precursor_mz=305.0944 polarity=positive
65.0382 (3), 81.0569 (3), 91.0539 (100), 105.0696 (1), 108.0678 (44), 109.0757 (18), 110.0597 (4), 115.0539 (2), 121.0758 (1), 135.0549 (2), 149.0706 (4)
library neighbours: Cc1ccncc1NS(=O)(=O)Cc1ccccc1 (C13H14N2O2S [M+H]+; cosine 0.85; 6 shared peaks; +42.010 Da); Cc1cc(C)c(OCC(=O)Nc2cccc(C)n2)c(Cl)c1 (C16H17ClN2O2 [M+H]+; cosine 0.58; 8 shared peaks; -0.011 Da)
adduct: [M+H]+
formula: C15H16N2O3S
diagnostic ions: 91.0539 = benzyl/tropylium
groups: amide; sulfone; benzene ring; pyridine
smiles: Cc1ccnc(NC(=O)CS(=O)(=O)Cc2ccccc2)c1
instrument: Orbitrap ID-X
collision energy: NCE 60%
